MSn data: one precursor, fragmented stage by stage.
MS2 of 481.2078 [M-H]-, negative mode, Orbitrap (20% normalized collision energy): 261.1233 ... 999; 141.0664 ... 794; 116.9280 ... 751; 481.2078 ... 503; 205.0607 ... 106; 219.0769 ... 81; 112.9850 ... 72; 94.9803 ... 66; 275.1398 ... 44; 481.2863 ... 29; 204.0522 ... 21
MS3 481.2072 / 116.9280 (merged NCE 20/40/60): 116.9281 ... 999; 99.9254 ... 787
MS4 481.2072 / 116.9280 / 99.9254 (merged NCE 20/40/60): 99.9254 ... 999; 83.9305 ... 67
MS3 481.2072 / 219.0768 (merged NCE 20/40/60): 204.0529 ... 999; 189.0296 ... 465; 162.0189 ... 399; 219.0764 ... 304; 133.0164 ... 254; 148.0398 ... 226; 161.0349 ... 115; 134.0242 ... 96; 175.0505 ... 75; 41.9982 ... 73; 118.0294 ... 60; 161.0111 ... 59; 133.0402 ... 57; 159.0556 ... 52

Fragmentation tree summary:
C25H29N4O6-, minus C14H18N2O3 gives C11H11N2O3-
1. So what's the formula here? C25H30N4O6
2. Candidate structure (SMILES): COc1cc2ncn(CC(=O)NC(C(=O)NCCc3ccc(O)cc3)C(C)C)c(=O)c2cc1OC
